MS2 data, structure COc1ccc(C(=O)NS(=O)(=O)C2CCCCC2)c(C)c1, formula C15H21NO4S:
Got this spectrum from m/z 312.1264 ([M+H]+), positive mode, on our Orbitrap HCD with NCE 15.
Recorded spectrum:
strong (>30%): 149.0595
medium (5-30%): 123.0802 148.0755 166.0862 312.1273
weak (<5%): 83.0852 248.1652
